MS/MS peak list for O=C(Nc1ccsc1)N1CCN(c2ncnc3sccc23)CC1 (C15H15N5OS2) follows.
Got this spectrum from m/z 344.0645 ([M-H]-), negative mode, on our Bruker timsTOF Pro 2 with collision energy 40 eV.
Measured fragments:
Large (over 30%): [219.0706 [C10H11N4S-]; 150.0121 [C6H4N3S-]]
Medium (5 to 30%): [176.0269]
Small (up to 5%): [190.0466; 190.0292; 164.0281 [C7H6N3S-]; 135.0008 [C6H3N2S-]]
Ion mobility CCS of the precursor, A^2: 188.2
